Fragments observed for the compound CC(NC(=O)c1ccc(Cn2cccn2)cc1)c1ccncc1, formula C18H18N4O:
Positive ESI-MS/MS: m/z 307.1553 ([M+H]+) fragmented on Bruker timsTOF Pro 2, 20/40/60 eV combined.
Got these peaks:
above 30% of base peak: m/z 91.055,307.156,239.118,106.066
5-30%: m/z 121.077,118.042,90.047,211.123,157.076,77.039,89.039,105.034,80.050,221.109
below 5%: m/z 185.072,181.088,104.050,134.061,180.081
Collision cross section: 186.7
